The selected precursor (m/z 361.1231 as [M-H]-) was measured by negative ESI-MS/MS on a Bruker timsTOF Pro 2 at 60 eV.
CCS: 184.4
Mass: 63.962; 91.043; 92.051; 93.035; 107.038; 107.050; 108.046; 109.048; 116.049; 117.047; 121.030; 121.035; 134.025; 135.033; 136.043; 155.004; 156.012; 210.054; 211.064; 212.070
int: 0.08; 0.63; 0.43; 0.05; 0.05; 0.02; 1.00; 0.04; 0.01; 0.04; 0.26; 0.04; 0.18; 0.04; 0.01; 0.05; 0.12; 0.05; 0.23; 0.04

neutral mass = 362.1300
formula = C18H22N2O4S
groups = methoxy; aniline nitrogen; sulfonamide; benzene ring
smiles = COc1ccc(OC)c(CNc2cccc(S(=O)(=O)NC3CC3)c2)c1
